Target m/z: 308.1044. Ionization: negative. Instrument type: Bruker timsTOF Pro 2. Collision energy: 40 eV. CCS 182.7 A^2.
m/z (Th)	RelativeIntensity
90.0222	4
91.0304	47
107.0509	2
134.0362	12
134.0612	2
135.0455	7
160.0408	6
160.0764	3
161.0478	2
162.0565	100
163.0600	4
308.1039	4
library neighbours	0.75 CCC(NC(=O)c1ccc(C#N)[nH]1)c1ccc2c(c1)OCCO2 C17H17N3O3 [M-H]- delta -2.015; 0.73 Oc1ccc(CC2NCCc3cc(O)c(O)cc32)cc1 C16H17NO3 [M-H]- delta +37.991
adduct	[M-H]-
neutral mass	309.1113
formula	C17H15N3O3
precursor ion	C17H14N3O3-
fragments	162.0565 C9H8NO2-; 160.0408 C9H6NO2-; 135.0455 C8H7O2-; 134.0362 C6H4N3O-; 91.0304 C5H3N2-
groups	amide; nitrile; benzene ring
smiles	N#Cc1c[nH]c(C(=O)NC2CC2c2ccc3c(c2)OCCO3)c1
name	4-cyano-N-[2-(2,3-dihydro-1,4-benzodioxin-6-yl)cyclopropyl]-1H-pyrrole-2-carboxamide
